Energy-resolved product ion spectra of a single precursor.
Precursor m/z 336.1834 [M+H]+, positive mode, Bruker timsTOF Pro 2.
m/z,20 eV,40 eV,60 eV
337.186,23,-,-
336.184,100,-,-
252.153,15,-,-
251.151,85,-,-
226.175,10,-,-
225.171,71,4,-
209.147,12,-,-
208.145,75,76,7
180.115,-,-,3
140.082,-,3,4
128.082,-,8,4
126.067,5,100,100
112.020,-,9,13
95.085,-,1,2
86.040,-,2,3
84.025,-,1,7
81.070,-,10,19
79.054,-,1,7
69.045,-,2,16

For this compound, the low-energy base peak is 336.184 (C16H23FN5O2+) and the high-energy base peak is 126.067 (C5H8N3O+).
Question: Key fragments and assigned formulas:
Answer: 251.151 C12H19N4O2+; 225.171 C11H21N4O+; 208.145 C11H18N3O+; 126.067 C5H8N3O+; 112.020 C5H3FNO+; 81.070 C6H9+
Question: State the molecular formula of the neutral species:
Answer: C16H22FN5O2
Question: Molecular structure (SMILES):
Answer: C1(NC(=O)c2cc(F)c[nH]2)CCCCC1Cc1nn(C)c(=O)n1C
